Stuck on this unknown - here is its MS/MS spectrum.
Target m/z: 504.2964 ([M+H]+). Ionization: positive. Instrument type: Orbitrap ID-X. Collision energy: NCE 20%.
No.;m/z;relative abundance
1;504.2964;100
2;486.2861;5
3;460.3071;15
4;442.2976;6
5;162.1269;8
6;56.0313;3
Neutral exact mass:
503.2896
Deduce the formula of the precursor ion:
C29H38N5O3+
Formula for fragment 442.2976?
C28H36N5+
Elemental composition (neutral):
C29H37N5O3
Ring/double-bond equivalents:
14
Predicted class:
Triazolopyrimidines
Any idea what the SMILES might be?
CCc1cc(CCC2(C3CCCC3)CC(O)=C(Cc3nc4nc(C)cc(C)n4n3)C(=O)O2)cc(CC)n1
Q: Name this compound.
Filibuvir
